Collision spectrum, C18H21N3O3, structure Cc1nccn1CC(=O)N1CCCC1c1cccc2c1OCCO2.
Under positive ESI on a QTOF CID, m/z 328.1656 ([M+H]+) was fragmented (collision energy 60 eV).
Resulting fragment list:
Strong, above 30% of base peak: 149.060 [C9H9O2+] 83.061 [C4H7N2+] 96.069 [C5H8N2+] 77.039 [C6H5+] 95.061 [C5H7N2+] 70.066 [C4H8N+] 91.055 [C7H7+]. Medium, 5-30%: 115.055 [C9H7+] 103.055 [C8H7+] 174.068 [C9H8N3O+] 107.013 [C6H3O2+] 117.070 [C9H9+] 105.034 [C7H5O+] 189.091 [C12H13O2+] 105.071 [C8H9+] 131.050 [C9H7O+] 118.042 [C6H4N3+] 121.066 [C8H9O+] 93.070 [C7H9+].
CCS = 178.7
